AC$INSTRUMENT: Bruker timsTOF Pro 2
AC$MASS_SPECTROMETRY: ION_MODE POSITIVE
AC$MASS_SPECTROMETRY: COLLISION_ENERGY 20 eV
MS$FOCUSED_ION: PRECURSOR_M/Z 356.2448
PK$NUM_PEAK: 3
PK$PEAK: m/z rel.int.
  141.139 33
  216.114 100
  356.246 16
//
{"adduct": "[M+H]+", "formula": "C20H29N5O", "fragments": "216.114 C12H14N3O+; 141.139 C8H17N2+", "smiles": "CCn1c(CCNC(=O)N2CCC(N3CCCC3)C2)nc2ccccc21"}
